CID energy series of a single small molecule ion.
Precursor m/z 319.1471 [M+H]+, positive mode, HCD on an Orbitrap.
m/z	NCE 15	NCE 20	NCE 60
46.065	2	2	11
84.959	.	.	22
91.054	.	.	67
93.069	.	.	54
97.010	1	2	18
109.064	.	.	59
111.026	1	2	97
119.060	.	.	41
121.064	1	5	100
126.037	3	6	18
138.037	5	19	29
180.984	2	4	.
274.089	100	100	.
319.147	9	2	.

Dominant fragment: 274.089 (C15H16NO2S+) at low energy, 121.064 (C8H9O+) at high energy.
1. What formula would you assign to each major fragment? 274.089 C15H16NO2S+, 138.037 C7H8NS+, 126.037 C6H8NS+, 121.064 C8H9O+, 111.026 C6H7S+, 109.064 C7H9O+, 97.010 C5H5S+, 93.069 C7H9+
2. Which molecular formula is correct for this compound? C17H22N2O2S
3. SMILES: Cc1ccccc1OCC(=O)NCC(c1cccs1)N(C)C
